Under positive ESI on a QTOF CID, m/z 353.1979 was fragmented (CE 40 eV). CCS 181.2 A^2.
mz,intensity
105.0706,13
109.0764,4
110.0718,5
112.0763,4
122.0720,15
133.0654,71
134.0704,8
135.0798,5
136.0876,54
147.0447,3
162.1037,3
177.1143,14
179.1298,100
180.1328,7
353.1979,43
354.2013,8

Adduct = [M+H]+
Formula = C20H24N4O2
Groups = amide, aniline nitrogen, benzene ring, piperazine, pyrimidine
Smiles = Cc1nccc(N2CCN(C(=O)CC3CCOc4ccccc43)CC2)n1
